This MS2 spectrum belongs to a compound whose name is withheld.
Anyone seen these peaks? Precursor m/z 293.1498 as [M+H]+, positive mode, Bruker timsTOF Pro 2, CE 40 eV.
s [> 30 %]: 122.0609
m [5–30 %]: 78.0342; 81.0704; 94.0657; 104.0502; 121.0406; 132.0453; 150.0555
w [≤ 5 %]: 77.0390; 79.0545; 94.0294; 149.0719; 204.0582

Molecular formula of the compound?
C15H20N2O4
Structure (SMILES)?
CCOc1cccnc1C(=O)NC1CCC(C(=O)O)CC1
